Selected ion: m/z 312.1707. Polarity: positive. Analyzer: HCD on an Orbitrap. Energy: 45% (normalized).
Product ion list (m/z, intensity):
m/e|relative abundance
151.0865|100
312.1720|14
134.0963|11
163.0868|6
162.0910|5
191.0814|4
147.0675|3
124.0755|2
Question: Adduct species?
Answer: [M+H]+
Question: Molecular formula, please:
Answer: C18H21N3O2
Question: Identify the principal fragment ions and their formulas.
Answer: 163.0868 C9H11N2O+, 151.0865 C8H11N2O+, 134.0963 C9H12N+
Question: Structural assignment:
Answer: Cc1cccc(NC(=O)Cn2cnc3c(c2=O)CCCC3)c1C
